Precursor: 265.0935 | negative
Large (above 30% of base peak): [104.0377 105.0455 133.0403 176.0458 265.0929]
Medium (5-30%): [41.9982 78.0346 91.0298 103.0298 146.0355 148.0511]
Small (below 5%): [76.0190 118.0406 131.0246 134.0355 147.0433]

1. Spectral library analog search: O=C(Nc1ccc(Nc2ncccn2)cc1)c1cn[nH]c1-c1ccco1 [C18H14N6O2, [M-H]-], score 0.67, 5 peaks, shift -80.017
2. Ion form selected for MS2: [M-H]-
3. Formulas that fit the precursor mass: C13H21Cl2F (+1.3 ppm), C10H18O8 (+2.3 ppm), C12H15FN4S (+2.4 ppm), C11H14N4O4 (-2.7 ppm), C11H17ClF2N2O (+3.9 ppm); 10 CHNOPSFCl formulas within 5 ppm
4. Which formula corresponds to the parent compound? C11H14N4O4
5. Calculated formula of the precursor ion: C11H13N4O4-
6. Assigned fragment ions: 176.0458 C8H6N3O2-; 146.0355 C7H4N3O-; 133.0403 C7H5N2O-
7. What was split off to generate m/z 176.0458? C3H7NO2
8. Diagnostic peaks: 41.9982 = cyanate
9. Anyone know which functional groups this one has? alcohol; secondary amine; pyrrolidine; pyrimidine
10. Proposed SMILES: c12[nH]cnc(=O)c1[nH]cc2C1NC(CO)C(O)C1O
11. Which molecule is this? Forodesine
12. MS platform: Orbitrap ID-X, MSn scans merged into one pseudo-MS2
13. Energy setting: merged NCE 20/30/40/60
